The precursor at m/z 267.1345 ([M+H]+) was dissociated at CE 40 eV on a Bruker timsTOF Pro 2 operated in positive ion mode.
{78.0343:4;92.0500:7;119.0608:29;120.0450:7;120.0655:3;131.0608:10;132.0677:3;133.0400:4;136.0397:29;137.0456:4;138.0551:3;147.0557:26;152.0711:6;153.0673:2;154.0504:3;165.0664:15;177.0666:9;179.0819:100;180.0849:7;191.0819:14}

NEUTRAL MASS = 266.1267
FORMULA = C13H18N2O4
FRAGMENTS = 179.0819 C9H11N2O2+, 136.0397 C7H6NO2+, 119.0608 C7H7N2+
SMILES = COCC1CN(c2ccc(C(=O)OC)cn2)CCO1
NAME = methyl 6-[2-(methoxymethyl)morpholin-4-yl]pyridine-3-carboxylate
